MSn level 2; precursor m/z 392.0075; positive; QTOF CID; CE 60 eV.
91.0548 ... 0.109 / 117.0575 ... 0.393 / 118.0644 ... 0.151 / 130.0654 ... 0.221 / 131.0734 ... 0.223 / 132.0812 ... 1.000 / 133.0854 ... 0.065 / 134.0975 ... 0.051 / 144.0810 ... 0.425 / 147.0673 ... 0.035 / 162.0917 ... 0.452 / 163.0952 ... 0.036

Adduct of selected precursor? [M+H]+. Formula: C16H14BrN3O2S. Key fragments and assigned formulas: 162.0917 C10H12NO+, 144.0810 C10H10N+, 134.0975 C9H12N+, 132.0812 C9H10N+, 131.0734 C9H9N+, 130.0654 C9H8N+, 117.0575 C8H7N+, 91.0548 C7H7+. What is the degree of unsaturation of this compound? 11. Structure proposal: C(c1nnc(-c2ccc(Br)s2)o1)N1CC(CO)c2ccccc21.
